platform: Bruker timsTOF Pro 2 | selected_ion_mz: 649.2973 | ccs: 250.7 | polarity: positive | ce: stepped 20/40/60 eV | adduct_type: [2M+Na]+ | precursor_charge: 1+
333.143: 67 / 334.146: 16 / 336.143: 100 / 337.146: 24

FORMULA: C16H19N5O2
RDBE: 10
